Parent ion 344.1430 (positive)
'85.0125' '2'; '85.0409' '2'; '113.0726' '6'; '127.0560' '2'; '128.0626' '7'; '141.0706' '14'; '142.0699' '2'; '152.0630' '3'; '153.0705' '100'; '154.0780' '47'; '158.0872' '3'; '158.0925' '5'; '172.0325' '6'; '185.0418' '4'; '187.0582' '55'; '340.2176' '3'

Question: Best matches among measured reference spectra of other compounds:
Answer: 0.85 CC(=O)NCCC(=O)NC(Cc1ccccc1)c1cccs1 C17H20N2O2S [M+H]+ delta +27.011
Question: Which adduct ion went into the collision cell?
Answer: [M+H]+
Question: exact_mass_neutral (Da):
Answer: 343.1354
Question: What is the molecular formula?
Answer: C18H21N3O2S
Question: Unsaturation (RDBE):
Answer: 10
Question: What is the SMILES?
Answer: NC1CCN(C(=O)C(=O)NC(Cc2ccccc2)c2cccs2)C1
Question: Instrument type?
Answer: Bruker timsTOF Pro 2
Question: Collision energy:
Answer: 40 eV
Question: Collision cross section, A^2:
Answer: 249.9
